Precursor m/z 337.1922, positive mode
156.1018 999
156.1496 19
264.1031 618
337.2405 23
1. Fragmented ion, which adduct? [M+H]+
2. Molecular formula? C18H25FN2O3
3. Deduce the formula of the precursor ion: C18H26FN2O3+
4. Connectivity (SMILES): CCN(CC)C(=O)CCC(=O)N1CCC(Oc2cccc(F)c2)C1
5. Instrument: Orbitrap ID-X
6. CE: NCE 20
